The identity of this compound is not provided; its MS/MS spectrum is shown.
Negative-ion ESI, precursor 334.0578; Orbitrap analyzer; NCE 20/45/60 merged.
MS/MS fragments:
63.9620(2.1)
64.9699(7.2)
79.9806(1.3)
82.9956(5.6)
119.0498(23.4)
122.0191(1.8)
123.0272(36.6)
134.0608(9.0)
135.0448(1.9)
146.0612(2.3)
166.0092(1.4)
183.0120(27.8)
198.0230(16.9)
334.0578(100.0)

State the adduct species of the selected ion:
[M-H]-
Identify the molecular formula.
C16H17NO3S2
Top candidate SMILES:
CC(=O)c1cccc(S(=O)(=O)NCC2(c3cccs3)CC2)c1
